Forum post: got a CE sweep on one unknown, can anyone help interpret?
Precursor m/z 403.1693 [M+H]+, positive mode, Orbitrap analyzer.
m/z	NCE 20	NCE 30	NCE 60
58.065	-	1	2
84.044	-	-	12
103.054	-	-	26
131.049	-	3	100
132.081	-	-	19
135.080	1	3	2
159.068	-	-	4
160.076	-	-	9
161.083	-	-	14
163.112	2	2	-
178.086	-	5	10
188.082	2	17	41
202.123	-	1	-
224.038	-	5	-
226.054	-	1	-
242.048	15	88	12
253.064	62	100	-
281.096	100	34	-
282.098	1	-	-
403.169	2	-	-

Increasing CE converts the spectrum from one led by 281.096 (C13H17N2O3S+) to one led by 131.049 (C9H7O+).
1. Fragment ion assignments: 281.096 C13H17N2O3S+; 253.064 C11H13N2O3S+; 161.083 C10H11NO+; 132.081 C9H10N+; 131.049 C9H7O+; 103.054 C8H7+; 84.044 C4H6NO+
2. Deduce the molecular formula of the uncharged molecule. C21H26N2O4S
3. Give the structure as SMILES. CCc1ccc(OCCCNS(=O)(=O)c2ccc(C3CNC(=O)C3)cc2)cc1
